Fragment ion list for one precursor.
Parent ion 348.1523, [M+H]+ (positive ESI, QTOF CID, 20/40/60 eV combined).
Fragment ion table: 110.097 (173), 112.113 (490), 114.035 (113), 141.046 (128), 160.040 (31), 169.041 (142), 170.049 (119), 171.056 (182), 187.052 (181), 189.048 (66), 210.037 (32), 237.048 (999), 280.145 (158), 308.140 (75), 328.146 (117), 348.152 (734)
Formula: C18H19F2N3O2
Smiles: O=C(c1c[nH]nc1-c1cccc(OC(F)F)c1)N1CCCC2(CC2)C1
